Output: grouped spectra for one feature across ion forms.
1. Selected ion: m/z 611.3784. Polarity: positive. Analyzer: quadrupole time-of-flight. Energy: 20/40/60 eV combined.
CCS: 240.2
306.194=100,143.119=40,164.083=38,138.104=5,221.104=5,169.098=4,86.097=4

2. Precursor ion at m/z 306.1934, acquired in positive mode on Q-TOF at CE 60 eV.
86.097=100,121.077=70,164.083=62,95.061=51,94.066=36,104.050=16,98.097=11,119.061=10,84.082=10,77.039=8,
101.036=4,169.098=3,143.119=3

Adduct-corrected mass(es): 305.1856 from 611.3784 as [2M+H]+; 305.1861 from 306.1934 as [M+H]+.
formula	C15H23N5O2
fragments	from the [M+H]+ precursor, 164.083 C8H10N3O+; 121.077 C7H9N2+; 95.061 C5H7N2+; 94.066 C6H8N+; 86.097 C5H12N+
smiles	O=C(NCC(=O)N1CCCCC1)NC1CCc2[nH]cnc2C1
